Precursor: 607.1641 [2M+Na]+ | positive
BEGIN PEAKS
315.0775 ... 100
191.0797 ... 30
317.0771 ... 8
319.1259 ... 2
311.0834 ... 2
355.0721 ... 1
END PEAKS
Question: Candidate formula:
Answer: C14H16N2O3S
Question: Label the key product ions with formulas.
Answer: 315.0775 C14H16N2NaO3S+, 191.0797 C8H12N2NaO2+
Question: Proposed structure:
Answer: CN1CCC(NC(=O)C2CSc3ccccc3O2)C1=O
Question: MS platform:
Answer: Bruker timsTOF Pro 2
Question: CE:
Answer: 20/40/60 eV combined
Question: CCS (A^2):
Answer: 239.3
